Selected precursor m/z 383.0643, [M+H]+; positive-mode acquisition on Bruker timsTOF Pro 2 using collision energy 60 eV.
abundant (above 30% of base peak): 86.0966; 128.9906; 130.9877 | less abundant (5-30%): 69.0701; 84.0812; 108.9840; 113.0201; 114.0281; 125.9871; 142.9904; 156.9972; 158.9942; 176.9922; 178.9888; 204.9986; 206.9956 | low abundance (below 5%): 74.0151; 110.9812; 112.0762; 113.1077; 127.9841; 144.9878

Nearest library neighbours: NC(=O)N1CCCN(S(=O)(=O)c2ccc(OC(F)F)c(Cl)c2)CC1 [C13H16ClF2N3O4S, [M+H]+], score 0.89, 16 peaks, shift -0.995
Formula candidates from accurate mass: C14H17ClF2N2O4S (+1.2 ppm), C10H22Cl2FN4O2PS (+2.1 ppm), C16H13F6O2P (+3.4 ppm), C18H9ClF2N6 (+6.5 ppm), C19H11FN2O6 (-8.1 ppm); 207 CHNOPSFCl formulas within 10 ppm
What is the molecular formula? C14H17ClF2N2O4S
Can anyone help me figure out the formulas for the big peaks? 128.9906 C6H3ClF+; 114.0281 C6H4F2+; 113.0201 C6H3F2+; 112.0762 C6H10NO+; 108.9840 C6H2Cl+; 86.0966 C5H12N+; 84.0812 C5H10N+; 69.0701 C5H9+
Seeing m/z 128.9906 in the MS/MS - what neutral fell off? C8H15FN2O4S
Signature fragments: 84.0812 = tetrahydropyridinium (piperidine type)
Tentative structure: O=C(CNS(=O)(=O)c1ccc(OC(F)F)c(Cl)c1)N1CCCCC1
